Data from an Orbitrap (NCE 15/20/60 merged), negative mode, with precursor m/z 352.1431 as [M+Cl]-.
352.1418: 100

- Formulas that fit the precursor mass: C15H25F2N3S (-0.1 ppm), C17H23N3O3 (-0.8 ppm), C8H25FN7O3P (-1.1 ppm), C13H27F3NO2P (+1.7 ppm), C17H26ClF2N (+4.8 ppm); 14 CHNOPSFCl formulas within 5 ppm
- Write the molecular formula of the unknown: C17H23N3O3
- Looking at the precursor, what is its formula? C17H23ClN3O3-
